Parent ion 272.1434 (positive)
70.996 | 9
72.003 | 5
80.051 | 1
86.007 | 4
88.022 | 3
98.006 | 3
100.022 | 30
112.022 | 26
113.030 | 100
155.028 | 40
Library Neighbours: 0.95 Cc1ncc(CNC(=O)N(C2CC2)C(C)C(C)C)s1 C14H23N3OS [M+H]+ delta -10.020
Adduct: [M+H]+
Neutral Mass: 271.1354
Formula: C12H21N3O2S
Fragments: 155.028 C6H7N2OS+; 113.030 C5H7NS+; 112.022 C5H6NS+; 100.022 C4H6NS+; 98.006 C4H4NS+; 86.007 C3H4NS+
Groups: alcohol, urea, thiazole
Smiles: Cc1ncc(CNC(=O)NC(CO)CC(C)C)s1
Name: 3-(1-hydroxy-4-methylpentan-2-yl)-1-[(2-methyl-1,3-thiazol-5-yl)methyl]urea
Instrument: Bruker timsTOF Pro 2
Collision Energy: 60 eV
Ccs: 168.3
